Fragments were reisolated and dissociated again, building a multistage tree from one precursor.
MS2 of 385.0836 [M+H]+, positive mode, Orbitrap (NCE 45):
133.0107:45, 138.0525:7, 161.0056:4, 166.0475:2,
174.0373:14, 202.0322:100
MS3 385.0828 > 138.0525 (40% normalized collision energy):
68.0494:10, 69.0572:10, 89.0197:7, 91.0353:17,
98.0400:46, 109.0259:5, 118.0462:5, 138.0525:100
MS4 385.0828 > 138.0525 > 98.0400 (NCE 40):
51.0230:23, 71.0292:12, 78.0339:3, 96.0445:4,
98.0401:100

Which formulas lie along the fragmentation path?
C17H16F3N2O3S+ -(C12H9NO3S)-> C5H7F3N+ -(F2H2)-> C5H5FN+
Question: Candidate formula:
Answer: C17H15F3N2O3S
Question: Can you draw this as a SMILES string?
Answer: Cc1nc(-c2ccccc2)c(C(=O)N2CC(C(=O)O)C(C(F)(F)F)C2)s1
